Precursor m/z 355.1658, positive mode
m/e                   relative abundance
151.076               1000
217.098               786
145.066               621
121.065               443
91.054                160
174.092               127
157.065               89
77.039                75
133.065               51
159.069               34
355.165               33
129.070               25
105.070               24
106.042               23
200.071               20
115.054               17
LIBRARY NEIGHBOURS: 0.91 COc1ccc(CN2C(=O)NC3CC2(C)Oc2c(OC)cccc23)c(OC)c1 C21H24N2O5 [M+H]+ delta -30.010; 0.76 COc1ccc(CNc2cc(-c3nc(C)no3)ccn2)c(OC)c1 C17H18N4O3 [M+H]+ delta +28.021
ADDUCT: [M+H-H2O]+
NEUTRAL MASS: 372.1685
FORMULA: C20H24N2O5
DIAGNOSTIC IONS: 91.054 = benzyl/tropylium, 77.039 = phenyl
GROUPS: amide, methoxy, secondary amine, benzene ring, piperidine, furan
SMILES: COc1cc(CNC2CCN(C(=O)c3ccoc3)CC2)cc2c1OCCO2
INSTRUMENT: Bruker timsTOF Pro 2
COLLISION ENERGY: 20/40/60 eV combined
CCS: 180.1
